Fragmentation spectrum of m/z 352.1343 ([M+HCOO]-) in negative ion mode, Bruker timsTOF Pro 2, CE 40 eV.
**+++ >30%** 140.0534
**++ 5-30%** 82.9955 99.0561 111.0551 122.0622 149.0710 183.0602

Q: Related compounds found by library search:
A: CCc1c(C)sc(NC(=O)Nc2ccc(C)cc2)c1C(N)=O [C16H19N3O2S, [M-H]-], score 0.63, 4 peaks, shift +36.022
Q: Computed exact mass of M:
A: 307.1354
Q: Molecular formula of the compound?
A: C15H21N3O2S
Q: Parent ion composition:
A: C16H22N3O4S-
Q: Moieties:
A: lactam; urea; thiophene
Q: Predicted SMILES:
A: CCC(NC(=O)NC1CC(=O)N(C2CC2)C1)c1cccs1
